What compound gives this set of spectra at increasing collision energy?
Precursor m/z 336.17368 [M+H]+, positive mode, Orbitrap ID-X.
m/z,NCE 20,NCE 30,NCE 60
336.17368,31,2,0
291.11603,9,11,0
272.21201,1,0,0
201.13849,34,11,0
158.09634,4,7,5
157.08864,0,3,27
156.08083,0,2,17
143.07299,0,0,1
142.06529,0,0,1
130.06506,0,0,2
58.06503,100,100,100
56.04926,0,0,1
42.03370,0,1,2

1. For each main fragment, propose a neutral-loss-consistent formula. 291.11603 C15H19N2O2S+, 201.13849 C13H17N2+, 157.08864 C11H11N+, 156.08083 C11H10N+, 58.06503 C3H8N+
2. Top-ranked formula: C17H25N3O2S
3. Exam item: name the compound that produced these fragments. Almotriptan
4. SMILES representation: CN(C)CCc1c[nH]c2ccc(CS(=O)(=O)N3CCCC3)cc12
